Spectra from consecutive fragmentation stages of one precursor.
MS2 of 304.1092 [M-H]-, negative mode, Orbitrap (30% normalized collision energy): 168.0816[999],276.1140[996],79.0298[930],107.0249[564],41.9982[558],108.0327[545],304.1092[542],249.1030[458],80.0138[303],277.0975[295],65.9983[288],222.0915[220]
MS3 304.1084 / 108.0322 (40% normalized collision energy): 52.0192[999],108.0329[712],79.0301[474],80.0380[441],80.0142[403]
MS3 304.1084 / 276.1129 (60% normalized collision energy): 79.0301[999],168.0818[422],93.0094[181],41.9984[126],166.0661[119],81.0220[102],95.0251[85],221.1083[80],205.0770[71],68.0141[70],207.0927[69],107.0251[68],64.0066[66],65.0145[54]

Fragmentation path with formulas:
C18H14N3O2-, minus C13H10NO gives C5H4N2O-
C18H14N3O2-, minus CO gives C17H14N3O-
- Neutral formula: C18H15N3O2
- What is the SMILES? O=C(NN=Cc1ccoc1)c1cc(C2CC2)nc2ccccc12
